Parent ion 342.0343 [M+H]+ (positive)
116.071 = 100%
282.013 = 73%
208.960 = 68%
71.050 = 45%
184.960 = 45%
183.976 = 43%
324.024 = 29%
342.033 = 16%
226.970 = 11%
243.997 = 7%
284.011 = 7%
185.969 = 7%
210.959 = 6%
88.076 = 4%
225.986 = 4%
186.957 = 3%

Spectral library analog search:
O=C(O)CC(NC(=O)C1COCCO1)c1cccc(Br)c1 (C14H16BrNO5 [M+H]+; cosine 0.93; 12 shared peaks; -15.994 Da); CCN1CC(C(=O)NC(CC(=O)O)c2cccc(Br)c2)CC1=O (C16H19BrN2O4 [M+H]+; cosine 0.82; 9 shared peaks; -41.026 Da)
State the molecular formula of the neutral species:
C14H16BrNO4
Write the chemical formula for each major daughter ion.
282.013 C12H13BrNO2+, 208.960 C9H6BrO+, 116.071 C5H10NO2+
Functional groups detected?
carboxylic acid; amide; benzene ring; aryl bromide
Any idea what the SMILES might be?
C1COC(C(=O)NC(CC(=O)O)c2cccc(Br)c2)C1
Instrument:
Bruker timsTOF Pro 2
Collision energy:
20 eV
CCS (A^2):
170.4
